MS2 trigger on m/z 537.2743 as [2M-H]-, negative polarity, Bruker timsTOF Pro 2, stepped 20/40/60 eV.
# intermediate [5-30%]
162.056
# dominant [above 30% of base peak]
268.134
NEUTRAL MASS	269.1416
FORMULA	C17H19NO2
FRAGMENTS	268.134 C17H18NO2-, 162.056 C9H8NO2-
SMILES	Cc1ccc(CC(=O)NCCc2ccc(O)cc2)cc1
